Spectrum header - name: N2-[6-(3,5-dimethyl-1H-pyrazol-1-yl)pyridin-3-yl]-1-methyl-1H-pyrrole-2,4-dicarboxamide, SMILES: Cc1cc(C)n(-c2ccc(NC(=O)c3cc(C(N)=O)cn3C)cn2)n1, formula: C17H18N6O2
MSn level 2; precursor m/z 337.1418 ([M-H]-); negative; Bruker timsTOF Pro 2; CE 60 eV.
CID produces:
abundant (above 30% of base peak)	109.0408 [C5H5N2O-] / 121.0387 / 123.0558 [C6H7N2O-]
less abundant (5-30%)	66.0354 [C4H4N-] / 80.0505 [C5H6N-] / 91.0318 [C5H3N2-] / 106.0639 / 117.0460 / 119.0487 / 121.0468 / 145.0429 / 169.0519 [C9H5N4-] / 172.0516 / 197.0837 [C11H9N4-] / 208.0761 / 246.0431
Ion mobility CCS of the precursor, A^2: 192.1
